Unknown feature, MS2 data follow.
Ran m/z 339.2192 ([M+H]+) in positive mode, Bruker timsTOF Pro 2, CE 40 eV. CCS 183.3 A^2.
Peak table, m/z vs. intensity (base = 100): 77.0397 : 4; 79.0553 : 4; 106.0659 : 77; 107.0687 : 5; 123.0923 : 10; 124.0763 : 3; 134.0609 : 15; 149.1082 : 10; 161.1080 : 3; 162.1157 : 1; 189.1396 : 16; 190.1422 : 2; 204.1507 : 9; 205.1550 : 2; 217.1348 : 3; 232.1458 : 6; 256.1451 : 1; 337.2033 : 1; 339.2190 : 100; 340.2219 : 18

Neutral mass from [M+H]+: 339.2192 - 1.0073 = 338.2119 Da.
At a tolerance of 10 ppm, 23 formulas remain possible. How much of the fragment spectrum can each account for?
C17H27FN4O2 +0.4 ppm, 80%
C18H31N2O2P -1.2 ppm, 77%
C20H26N4O +3.7 ppm, 80%
C17H30N4OS -6.2 ppm, 80%
Fragment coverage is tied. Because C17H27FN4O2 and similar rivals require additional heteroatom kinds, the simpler C20H26N4O is chosen (+3.7 ppm; RDBE 10).
Proposed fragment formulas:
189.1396 C12H17N2+, loss of C8H10N2O
149.1082 C9H13N2+, loss of C11H14N2O
134.0609 C8H8NO+, loss of C12H19N3
123.0923 C7H11N2+, loss of C13H16N2O
106.0659 C7H8N+, loss of C13H19N3O
Bond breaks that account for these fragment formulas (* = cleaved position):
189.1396 *CCC(CC*)c1ncc2n1CCCC2
134.0609 *C(=O)c1cc(C)c(C)cn1
123.0923 *c1ncc2n1CCCC2
106.0659 *c1cc(C)c(C)cn1
Identified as 2-(4-{5H,6H,7H,8H-imidazo[1,5-a]pyridin-3-yl}piperidine-1-carbonyl)-4,5-dimethylpyridine (C20H26N4O); SMILES: Cc1cnc(C(=O)N2CCC(c3ncc4n3CCCC4)CC2)cc1C
